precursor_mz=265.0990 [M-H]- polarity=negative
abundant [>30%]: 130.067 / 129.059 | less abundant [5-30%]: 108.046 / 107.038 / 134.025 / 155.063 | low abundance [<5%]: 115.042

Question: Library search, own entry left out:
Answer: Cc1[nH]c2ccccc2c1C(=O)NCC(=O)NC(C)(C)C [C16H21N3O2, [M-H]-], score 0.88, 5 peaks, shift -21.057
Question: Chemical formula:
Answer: C16H14N2O2
Question: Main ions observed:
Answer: 155.063 C10H7N2-, 134.025 C7H4NO2-, 130.067 C9H8N-, 129.059 C9H7N-, 115.042 C8H5N-, 108.046 C6H6NO-, 107.038 C6H5NO-
Question: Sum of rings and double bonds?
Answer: 11
Question: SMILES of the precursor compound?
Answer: Cc1[nH]c2ccccc2c1C(=O)Nc1ccccc1O
Question: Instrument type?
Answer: Bruker timsTOF Pro 2
Question: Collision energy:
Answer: 60 eV
Question: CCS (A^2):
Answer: 160.2
